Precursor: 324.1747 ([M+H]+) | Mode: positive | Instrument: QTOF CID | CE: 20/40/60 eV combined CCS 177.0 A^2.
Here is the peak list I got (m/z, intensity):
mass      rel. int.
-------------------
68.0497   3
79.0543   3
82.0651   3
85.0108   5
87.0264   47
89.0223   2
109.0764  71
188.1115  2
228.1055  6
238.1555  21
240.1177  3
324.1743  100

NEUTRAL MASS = 323.1667
PRECURSOR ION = C16H26N3O2S+
FRAGMENTS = 238.1555 C12H20N3O2+; 228.1055 C11H18NO2S+; 109.0764 C6H9N2+; 87.0264 C4H7S+; 85.0108 C4H5S+
FORMULA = C16H25N3O2S
RDBE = 6
GROUPS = amide; thioether; pyrazole
SMILES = Cc1cc(C)n(CC(=O)N(CC2CCCO2)C2CCSC2)n1
